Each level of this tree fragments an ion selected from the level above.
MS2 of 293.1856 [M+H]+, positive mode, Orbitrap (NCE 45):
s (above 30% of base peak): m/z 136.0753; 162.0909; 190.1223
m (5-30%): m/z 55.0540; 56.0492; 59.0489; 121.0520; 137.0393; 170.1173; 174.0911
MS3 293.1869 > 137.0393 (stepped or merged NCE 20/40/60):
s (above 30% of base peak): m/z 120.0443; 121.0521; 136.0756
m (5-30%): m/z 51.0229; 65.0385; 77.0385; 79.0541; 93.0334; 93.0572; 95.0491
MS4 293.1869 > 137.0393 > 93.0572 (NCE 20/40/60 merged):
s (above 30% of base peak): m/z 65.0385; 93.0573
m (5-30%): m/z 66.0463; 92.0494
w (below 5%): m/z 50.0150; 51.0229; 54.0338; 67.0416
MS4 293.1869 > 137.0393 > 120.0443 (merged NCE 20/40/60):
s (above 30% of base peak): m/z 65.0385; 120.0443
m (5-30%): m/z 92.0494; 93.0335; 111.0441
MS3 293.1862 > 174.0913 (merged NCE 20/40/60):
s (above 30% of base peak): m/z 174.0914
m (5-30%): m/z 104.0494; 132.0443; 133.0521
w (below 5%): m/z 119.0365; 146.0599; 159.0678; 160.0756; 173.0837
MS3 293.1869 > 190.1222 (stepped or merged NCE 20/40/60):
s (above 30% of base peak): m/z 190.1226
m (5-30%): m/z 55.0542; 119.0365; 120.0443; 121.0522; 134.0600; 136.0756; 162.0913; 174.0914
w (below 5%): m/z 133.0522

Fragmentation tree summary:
C16H25N2O3+ -(C5H13NO2)-> C11H12NO+
C16H25N2O3+ -(C4H9NO2)-> C12H16NO+
- Neutral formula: C16H24N2O3
- Translate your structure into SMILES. COc1ccccc1N1CCC(NC(=O)C(C)OC)CC1
